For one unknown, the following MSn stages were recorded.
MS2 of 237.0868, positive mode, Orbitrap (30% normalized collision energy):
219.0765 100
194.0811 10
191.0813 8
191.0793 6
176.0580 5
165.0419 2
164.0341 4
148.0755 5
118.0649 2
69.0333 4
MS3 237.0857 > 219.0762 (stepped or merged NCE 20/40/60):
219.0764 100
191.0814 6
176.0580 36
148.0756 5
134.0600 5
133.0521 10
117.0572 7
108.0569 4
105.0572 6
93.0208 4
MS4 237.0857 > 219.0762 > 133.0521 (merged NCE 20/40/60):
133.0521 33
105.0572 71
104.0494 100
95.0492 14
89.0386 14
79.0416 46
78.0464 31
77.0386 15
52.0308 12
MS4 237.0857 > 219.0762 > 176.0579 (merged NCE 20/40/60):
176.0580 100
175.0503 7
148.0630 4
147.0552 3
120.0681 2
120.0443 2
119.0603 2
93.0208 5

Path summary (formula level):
C11H13N2O4+ -(H2O)-> C11H11N2O3+ -(C3H4NO2)-> C8H7NO+
C11H13N2O4+ -(H2O)-> C11H11N2O3+ -(C2H3O)-> C9H8N2O2+
adduct	[M+H]+
formula	C11H12N2O4
smiles	COc1ccc(C(=O)O)cc1N1CCNC1=O
